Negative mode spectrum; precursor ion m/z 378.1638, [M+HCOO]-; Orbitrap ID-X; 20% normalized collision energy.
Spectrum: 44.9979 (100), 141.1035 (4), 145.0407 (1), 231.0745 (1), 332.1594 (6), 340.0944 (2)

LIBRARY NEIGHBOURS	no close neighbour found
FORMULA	C18H21F2N3O
SMILES	CC(C)(C)NC(=O)N1CCn2cccc2C1c1ccc(F)c(F)c1
